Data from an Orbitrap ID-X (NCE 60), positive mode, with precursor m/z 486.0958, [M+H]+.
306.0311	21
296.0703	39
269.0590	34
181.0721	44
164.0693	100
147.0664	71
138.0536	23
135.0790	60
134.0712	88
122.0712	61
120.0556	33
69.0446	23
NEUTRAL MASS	485.0882
FORMULA	C20H17Cl2N9O2
PRECURSOR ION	C20H18Cl2N9O2+
GROUPS	nitro; benzene ring; pyridine; imidazole; pyrimidine; aryl chloride
SMILES	Nc1nc(NCCNc2ncc(-n3ccnc3)c(-c3ccc(Cl)cc3Cl)n2)ccc1[N+](=O)[O-]
